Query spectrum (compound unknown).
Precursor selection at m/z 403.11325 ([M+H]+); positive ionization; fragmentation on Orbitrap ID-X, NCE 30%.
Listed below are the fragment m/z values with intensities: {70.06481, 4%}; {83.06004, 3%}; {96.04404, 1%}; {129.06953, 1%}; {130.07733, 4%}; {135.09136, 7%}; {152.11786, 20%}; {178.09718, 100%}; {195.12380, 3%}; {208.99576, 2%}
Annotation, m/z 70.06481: C4H8N+. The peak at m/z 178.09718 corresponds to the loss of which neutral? C10H12BrN. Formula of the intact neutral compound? C19H23BrN4O. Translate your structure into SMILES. Cc1cnn(C2CCN(C(=O)NCC3(c4cccc(Br)c4)CC3)C2)c1.
